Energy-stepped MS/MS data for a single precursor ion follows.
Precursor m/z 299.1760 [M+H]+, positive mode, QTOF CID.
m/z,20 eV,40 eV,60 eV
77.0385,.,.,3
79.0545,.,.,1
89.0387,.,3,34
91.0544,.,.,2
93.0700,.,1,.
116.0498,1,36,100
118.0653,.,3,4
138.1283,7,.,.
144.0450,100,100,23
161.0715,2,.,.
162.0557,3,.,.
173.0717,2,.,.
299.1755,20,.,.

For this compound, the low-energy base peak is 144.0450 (C9H6NO+) and the high-energy base peak is 116.0498 (C8H6N+).
Q: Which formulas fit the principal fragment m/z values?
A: 144.0450 C9H6NO+; 116.0498 C8H6N+
Q: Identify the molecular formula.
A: C18H22N2O2
Q: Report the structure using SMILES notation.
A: O=C(NCC1CCOC2(CCC2)C1)c1cc2ccccn2c1
Q: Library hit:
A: N-({5-oxaspiro[3.5]nonan-8-yl}methyl)indolizine-2-carboxamide
